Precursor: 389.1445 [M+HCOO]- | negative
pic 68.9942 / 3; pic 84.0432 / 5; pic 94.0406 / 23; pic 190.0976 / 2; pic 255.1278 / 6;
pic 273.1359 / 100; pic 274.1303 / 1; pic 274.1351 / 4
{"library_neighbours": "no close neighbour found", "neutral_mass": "344.1460", "candidate_formulas": "C15H19F3N4O2 (+0.8 ppm), C20H24O3S (+4.9 ppm), C21H17FN4 (+7.5 ppm); 64 CHNOPSFCl formulas within 10 ppm", "formula": "C15H19F3N4O2", "smiles": "O=C(C1CCN(c2cnccn2)CC1)N1CCC(O)(C(F)(F)F)C1", "instrument": "Bruker timsTOF Pro 2", "collision_energy": "40 eV", "ccs": "186.2"}
